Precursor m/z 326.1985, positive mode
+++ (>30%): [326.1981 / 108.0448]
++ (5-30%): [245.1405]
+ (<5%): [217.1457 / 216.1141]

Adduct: [M+H]+
Formula: C18H23N5O
Fragments: 245.1405 C13H17N4O+, 108.0448 C6H6NO+
Smiles: C1CC1c1n[nH]c(C2CN(C(=O)c3ccn(C)c3)CC2C2CC2)n1
Instrument: Bruker timsTOF Pro 2
Collision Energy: 20 eV
Ccs: 180.1
